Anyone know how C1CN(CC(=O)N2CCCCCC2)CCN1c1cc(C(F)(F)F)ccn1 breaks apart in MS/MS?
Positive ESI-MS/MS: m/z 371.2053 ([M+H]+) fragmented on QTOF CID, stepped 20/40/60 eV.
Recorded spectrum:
S [30-100%] at m/z 189.0643 [C8H8F3N2+] 215.0798 [C10H10F3N2+] 244.1063 [C11H13F3N3+] 371.2058 [C18H26F3N4O+].
M [5-30%] at m/z 146.0220 [C6H3F3N+] 187.0485 [C8H6F3N2+].
W [0-5%] at m/z 82.0661 [C5H8N+] 213.0642 [C10H8F3N2+].
Collision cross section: 193.7
